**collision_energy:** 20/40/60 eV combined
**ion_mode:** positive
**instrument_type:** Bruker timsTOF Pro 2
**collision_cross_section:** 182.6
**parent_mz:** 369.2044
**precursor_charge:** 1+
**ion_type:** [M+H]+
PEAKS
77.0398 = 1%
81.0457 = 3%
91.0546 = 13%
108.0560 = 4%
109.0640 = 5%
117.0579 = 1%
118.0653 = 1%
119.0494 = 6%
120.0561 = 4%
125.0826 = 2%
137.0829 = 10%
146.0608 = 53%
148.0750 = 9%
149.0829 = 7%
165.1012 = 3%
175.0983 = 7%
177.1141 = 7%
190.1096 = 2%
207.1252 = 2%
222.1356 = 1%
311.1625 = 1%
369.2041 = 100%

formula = C19H24N6O2
smiles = CNc1nccc(N2CC(NCc3ccc(OC)c(C#N)c3)C(OC)C2)n1
